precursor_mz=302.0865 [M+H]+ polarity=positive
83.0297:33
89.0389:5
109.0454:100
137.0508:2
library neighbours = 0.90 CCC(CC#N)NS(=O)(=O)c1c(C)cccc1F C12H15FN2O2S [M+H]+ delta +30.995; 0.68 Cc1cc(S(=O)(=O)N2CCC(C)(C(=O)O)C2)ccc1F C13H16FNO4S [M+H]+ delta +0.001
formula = C13H16FNO4S
smiles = Cc1cc(S(=O)(=O)N(CC(=O)O)C2CCC2)ccc1F
instrument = Bruker timsTOF Pro 2
collision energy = 60 eV
ccs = 168.4
